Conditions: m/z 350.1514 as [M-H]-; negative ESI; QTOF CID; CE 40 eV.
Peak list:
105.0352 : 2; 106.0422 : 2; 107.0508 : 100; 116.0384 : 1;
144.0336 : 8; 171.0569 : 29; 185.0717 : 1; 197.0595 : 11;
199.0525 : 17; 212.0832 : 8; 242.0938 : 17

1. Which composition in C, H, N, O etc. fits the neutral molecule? C20H21N3O3
2. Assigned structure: Cc1ccc(OCCNC(=O)CCc2nc3ccccc3c(=O)[nH]2)cc1
